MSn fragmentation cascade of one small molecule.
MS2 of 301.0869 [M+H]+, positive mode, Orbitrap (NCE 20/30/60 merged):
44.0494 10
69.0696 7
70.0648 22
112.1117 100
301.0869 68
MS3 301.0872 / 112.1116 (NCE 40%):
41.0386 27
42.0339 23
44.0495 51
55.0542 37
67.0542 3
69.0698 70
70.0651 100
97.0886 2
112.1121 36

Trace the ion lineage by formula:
C14H19Cl2N2O+, minus C7H5Cl2NO gives C7H14N+
Formula: C14H18Cl2N2O
Smiles: C(C(=O)Nc1cc(Cl)cc(Cl)c1)N1CCC(C)CC1
